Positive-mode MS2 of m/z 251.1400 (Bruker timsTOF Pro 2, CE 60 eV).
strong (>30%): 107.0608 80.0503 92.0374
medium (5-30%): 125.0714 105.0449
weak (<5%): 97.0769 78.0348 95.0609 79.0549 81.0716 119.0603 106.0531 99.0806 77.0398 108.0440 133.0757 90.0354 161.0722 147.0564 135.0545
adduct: [M+H]+
candidate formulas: C11H23O4P (-2.7 ppm), C12H23ClO3 (-3.4 ppm), C13H18N2O3 (+3.9 ppm); 10 CHNOPSFCl formulas within 10 ppm
formula: C13H18N2O3
fragments: 107.0608 C6H7N2+; 92.0374 C5H4N2+; 80.0503 C5H6N+
smiles: Cc1ccc(NC(=O)C2CCCOC2C)c(O)n1
